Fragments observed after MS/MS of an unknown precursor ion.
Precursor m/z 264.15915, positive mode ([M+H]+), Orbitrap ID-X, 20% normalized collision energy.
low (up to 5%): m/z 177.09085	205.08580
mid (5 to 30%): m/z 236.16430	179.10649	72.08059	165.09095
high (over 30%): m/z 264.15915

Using [M+H]+, the arithmetic 264.15915 - 1.0073 gives 263.1519 Da for M.
Within 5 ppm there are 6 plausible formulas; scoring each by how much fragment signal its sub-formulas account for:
C13H23F2NS -0.2 ppm, 20%
C15H21NO3 -1.0 ppm, 100%
C10H22ClN5O +2.2 ppm, 27%
C9H22N5O2P +2.9 ppm, 51%
C8H18FN7O2 +4.8 ppm, 51%
Highest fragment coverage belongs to C15H21NO3, which deviates by -1.0 ppm and has RDBE 6.
Fragment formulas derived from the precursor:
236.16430 C14H22NO2+, loss of carbon monoxide (CO)
179.10649 C11H15O2+, loss of C4H7NO
165.09095 C10H13O2+, loss of C5H9NO
72.08059 C4H10N+, loss of C11H12O3
Portions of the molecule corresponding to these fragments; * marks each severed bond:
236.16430 *Cc1cc(OC)c(OC)cc1CCN(*)CCC
179.10649 *CCc1cc(OC)c(OC)cc1C*
72.08059 *CN(*)CCC
This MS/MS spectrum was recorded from CCCN1CCc2cc(OC)c(OC)cc2CC1=O, which has the formula C15H21NO3.
